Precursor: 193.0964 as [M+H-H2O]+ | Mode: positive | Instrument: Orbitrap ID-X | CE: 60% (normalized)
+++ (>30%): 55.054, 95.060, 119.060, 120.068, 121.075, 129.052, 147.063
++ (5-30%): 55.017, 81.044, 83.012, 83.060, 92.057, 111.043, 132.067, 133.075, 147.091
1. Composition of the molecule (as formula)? C10H14N2O3
2. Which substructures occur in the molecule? carboxylic acid, imidazole
3. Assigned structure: Cn1ccnc1C1OCCCC1C(=O)O
